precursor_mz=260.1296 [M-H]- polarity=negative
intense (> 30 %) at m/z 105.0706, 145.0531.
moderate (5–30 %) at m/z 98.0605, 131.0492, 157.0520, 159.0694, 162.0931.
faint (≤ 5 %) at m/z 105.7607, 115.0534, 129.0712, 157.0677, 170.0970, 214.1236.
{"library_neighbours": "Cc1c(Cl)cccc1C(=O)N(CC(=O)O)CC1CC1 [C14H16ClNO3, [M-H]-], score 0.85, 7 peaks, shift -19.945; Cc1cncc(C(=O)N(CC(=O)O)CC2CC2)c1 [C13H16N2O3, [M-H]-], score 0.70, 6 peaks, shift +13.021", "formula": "C15H19NO3", "fragments": "162.0931 C10H12NO-, 145.0531 C9H7NO-, 105.0706 C8H9-", "smiles": "Cc1cccc(C(=O)N(CC(=O)O)CC2CC2)c1C", "instrument": "Bruker timsTOF Pro 2", "collision_energy": "40 eV", "ccs": "167.1"}
